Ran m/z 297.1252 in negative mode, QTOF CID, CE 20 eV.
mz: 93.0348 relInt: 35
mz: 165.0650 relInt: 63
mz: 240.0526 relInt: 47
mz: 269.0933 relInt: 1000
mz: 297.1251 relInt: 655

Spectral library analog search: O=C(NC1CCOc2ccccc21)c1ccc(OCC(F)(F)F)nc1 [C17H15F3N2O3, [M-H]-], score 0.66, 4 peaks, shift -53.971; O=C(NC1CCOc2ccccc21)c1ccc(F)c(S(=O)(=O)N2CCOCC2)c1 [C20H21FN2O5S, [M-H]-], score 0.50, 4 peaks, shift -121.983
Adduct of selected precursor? [M-H]-
Neutral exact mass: 298.1317
Which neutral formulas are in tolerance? C17H18N2O3 (+2.5 ppm), C14H25ClF2S (-2.9 ppm), C15H23O4P (-3.1 ppm), C11H20F2N2O5 (-5.2 ppm), C12H24FO5P (-6.9 ppm); 33 CHNOPSFCl formulas within 10 ppm
Determine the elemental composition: C17H18N2O3
Label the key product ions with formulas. 269.0933 C15H13N2O3-; 240.0526 C13H8N2O3-; 93.0348 C6H5O-
RDBE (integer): 10
Canonical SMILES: CCOc1ccc(C(=O)NC2CCOc3ccccc32)cn1
